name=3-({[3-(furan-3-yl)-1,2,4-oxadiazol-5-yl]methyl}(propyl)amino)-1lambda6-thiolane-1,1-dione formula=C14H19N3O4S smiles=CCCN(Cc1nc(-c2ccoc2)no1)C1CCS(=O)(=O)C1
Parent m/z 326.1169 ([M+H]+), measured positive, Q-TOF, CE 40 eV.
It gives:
| m/z | rel. int. |
|---|---|
| 68.0501 | 5 |
| 119.0160 | 4 |
| 148.0438 | 98 |
| 150.0394 | 6 |
| 162.0590 | 11 |
| 190.0905 | 100 |
| 192.0855 | 5 |
CCS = 174.0
